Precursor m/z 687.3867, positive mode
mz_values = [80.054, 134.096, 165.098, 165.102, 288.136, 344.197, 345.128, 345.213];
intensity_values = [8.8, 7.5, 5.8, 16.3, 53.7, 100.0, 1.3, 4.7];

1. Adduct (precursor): [2M+H]+
2. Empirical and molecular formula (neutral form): C19H25N3O3
3. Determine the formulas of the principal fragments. 344.197 C19H26N3O3+, 288.136 C15H18N3O3+, 165.102 C9H13N2O+, 134.096 C9H12N+
4. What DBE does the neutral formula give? 9
5. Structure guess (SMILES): CC(C)(C)n1cc(C(=O)N(Cc2ccccc2)C(C)C(=O)O)c(C)n1
6. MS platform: Bruker timsTOF Pro 2
7. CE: stepped 20/40/60 eV
8. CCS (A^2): 259.9
